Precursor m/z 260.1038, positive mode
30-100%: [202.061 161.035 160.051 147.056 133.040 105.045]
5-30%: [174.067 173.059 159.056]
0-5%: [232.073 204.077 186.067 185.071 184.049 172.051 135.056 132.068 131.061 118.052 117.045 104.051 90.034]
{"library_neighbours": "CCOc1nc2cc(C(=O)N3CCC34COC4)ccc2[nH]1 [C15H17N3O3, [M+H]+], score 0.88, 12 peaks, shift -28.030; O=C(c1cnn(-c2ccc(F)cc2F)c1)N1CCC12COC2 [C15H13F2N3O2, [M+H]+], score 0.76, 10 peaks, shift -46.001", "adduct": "[M+H]+", "formula": "C13H13N3O3", "precursor_ion": "C13H14N3O3+", "name": "5-{6-oxa-1-azaspiro[3.3]heptane-1-carbonyl}-2,3-dihydro-1H-1,3-benzodiazol-2-one", "smiles": "O=C(c1ccc2[nH]c(=O)[nH]c2c1)N1CCC12COC2", "instrument": "Bruker timsTOF Pro 2", "collision_energy": "40 eV", "ccs": "159.6"}
